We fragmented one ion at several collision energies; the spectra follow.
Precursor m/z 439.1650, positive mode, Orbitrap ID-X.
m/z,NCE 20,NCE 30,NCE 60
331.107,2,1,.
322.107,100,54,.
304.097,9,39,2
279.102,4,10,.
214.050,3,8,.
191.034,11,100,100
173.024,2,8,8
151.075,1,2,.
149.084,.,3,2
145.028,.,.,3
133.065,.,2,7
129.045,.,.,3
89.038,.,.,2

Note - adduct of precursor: [M+H]+. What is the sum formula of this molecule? C27H22N2O4. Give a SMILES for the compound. C(NC(=O)c1cc2ccccc2oc1=O)C(c1ccc(OC)cc1)c1c[nH]c2ccccc12.
